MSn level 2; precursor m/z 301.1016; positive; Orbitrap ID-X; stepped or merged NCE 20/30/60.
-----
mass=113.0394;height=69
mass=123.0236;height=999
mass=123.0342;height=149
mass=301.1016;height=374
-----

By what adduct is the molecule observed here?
[M+H]+
Candidate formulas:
C13H17FN2O3S (-0.2 ppm), C15H21ClO2S (-2.5 ppm), C8H18ClFN6OS (+2.6 ppm), C14H10F2N6 (+2.7 ppm), C13H15ClF2N4 (-3.4 ppm); 24 CHNOPSFCl formulas within 5 ppm
What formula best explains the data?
C13H17FN2O3S
Peak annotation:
123.0236 C7H4FO+
Proposed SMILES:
CS(=O)(=O)N1CCCN(C(=O)c2ccc(F)cc2)CC1
